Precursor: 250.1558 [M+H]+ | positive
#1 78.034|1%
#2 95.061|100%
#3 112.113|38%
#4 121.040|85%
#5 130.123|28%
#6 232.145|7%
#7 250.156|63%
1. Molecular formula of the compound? C13H19N3O2
2. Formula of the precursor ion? C13H20N3O2+
3. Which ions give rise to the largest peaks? 121.040 C6H5N2O+; 112.113 C7H14N+; 95.061 C5H7N2+
4. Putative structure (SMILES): c1cc(NC(=O)NCC2(O)CCCCC2)ccn1
5. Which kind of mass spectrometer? Bruker timsTOF Pro 2
6. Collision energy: 20 eV
7. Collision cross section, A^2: 162.1
